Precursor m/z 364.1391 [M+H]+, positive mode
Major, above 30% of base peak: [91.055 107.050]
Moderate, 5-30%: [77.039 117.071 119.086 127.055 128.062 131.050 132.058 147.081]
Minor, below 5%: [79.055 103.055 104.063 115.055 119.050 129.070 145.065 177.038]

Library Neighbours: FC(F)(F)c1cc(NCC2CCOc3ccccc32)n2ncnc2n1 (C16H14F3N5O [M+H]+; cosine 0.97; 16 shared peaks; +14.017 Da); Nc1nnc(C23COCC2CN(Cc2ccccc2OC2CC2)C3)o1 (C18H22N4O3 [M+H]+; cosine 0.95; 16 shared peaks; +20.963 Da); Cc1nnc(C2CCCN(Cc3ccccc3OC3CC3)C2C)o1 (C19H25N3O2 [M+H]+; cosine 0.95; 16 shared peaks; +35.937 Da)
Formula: C17H16F3N5O
Fragments: 147.081 C10H11O+; 131.050 C9H7O+; 129.070 C10H9+; 127.055 C10H7+; 119.086 C9H11+; 107.050 C7H7O+
Groups: benzene ring, pyrimidine, trifluoromethyl
Smiles: Cc1cc(NCC2CCOc3ccccc32)n2nc(C(F)(F)F)nc2n1
Instrument: Bruker timsTOF Pro 2
Collision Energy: 60 eV
